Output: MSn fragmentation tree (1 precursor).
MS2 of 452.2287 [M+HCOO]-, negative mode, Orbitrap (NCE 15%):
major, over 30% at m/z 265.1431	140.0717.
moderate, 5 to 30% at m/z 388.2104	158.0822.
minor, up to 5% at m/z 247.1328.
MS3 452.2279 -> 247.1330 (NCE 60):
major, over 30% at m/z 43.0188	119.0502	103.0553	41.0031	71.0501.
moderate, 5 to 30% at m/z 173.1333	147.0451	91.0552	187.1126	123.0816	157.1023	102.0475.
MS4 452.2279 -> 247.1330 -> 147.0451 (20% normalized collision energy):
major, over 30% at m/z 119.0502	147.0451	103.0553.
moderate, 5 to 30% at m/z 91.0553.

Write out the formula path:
C23H34NO8- -(C8H15NO5)-> C15H19O3- -(C6H12O)-> C9H7O2-
formula: C22H33NO6
smiles: C1CC(C)(C)C2CC=C3C(=O)OCC3(O)C2(C)C1OC(=O)C(NC(C)=O)C(C)C
name: Berkedrimane B
